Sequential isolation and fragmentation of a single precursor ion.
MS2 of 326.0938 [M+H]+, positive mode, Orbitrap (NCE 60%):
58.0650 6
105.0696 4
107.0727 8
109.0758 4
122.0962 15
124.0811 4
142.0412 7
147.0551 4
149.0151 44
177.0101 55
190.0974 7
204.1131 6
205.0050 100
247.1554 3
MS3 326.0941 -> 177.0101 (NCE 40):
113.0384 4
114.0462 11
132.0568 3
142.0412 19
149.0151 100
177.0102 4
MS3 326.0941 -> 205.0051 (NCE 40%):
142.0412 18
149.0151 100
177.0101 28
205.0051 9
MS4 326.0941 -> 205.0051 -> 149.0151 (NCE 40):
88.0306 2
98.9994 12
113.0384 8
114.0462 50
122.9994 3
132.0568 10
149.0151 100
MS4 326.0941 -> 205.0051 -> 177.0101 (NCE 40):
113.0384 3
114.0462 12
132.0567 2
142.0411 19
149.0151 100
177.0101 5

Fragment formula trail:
C19H17ClNO2+ -(C9H11NO)-> C10H6ClO+
C19H17ClNO2+ -(C8H11N)-> C11H6ClO2+ -(C2O2)-> C9H6Cl+
C19H17ClNO2+ -(C8H11N)-> C11H6ClO2+ -(CO)-> C10H6ClO+
Question: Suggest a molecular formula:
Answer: C19H16ClNO2
Question: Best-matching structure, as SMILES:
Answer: Cc1cccc(C)c1NC(=O)C1=Cc2cc(Cl)ccc2OC=C1
